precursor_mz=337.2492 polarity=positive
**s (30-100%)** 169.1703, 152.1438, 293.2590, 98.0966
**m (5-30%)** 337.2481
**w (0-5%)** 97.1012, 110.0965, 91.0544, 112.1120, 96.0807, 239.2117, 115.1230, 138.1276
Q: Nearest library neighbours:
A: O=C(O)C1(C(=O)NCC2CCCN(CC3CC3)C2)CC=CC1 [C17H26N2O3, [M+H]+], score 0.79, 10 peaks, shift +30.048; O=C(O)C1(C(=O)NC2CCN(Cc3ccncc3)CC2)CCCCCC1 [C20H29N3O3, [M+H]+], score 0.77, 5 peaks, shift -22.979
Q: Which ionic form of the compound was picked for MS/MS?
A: [M+H]+
Q: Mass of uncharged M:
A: 336.2413
Q: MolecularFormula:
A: C19H32N2O3
Q: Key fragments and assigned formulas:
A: 293.2590 C18H33N2O+, 169.1703 C10H21N2+, 152.1438 C10H18N+, 98.0966 C6H12N+, 97.1012 C7H13+
Q: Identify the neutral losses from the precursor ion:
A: CO2 (carbon dioxide) to 293.2590
Q: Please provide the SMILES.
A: O=C(O)C1(C(=O)NCC2CCN(CC3CC3)CC2)CCCCCC1
Q: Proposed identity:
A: 1-({[1-(cyclopropylmethyl)piperidin-4-yl]methyl}carbamoyl)cycloheptane-1-carboxylic acid
Q: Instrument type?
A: Bruker timsTOF Pro 2
Q: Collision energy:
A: 20/40/60 eV combined
Q: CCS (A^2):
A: 181.5
